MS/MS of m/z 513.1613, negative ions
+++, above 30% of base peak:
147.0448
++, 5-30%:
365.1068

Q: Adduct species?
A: [M-H]-
Q: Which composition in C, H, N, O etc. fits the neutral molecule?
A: C23H30O13
Q: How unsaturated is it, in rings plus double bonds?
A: 9
Q: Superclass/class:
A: Phenylpropanoids and polyketides > Cinnamic acids and derivatives > Cinnamic acid esters
Q: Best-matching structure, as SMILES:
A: CC(=O)OCC1OC(OC2(CO)OC(CO)C(OC(=O)C=Cc3ccccc3)C2O)C(O)C(O)C1O
Q: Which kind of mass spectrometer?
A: Orbitrap ID-X
Q: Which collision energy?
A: 15% (normalized)
